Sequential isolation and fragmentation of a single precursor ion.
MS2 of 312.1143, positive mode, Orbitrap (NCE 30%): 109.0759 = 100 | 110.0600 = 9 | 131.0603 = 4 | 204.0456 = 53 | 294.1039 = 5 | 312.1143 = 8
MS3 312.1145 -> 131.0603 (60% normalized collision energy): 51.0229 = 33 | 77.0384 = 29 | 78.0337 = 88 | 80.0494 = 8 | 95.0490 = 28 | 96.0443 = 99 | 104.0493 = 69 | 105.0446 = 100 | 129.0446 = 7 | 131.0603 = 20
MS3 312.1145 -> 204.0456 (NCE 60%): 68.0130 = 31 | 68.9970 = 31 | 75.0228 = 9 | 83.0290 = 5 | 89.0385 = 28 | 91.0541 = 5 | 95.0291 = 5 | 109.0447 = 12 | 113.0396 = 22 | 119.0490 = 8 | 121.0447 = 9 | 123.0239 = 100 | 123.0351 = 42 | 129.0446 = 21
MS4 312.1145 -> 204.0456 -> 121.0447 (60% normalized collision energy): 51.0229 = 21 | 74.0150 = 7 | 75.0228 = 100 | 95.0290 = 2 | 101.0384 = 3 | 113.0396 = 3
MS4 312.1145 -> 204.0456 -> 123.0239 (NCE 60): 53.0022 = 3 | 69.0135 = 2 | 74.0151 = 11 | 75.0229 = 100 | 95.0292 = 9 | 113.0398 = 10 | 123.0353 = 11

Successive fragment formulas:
C17H15FN3O2+ -(C9H8FNO2)-> C8H7N2+
C17H15FN3O2+ -(C6H8N2)-> C11H7FNO2+
{"adduct": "[M+H]+", "formula": "C17H14FN3O2", "smiles": "O=C(Cc1cc(-c2ccccc2F)on1)NCc1ccccn1"}
